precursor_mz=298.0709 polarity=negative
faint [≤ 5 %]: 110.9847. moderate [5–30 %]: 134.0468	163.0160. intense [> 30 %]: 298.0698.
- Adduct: [M-H]-
- Give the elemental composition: C10H14N5O4P
- Class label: Purines and purine derivatives
- What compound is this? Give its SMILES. O=P(O)(O)COC1(Cn2cnc3cnc(N)nc32)CC1
- Identify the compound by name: Besifovir
- MS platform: Orbitrap ID-X
- CE: 20% (normalized)
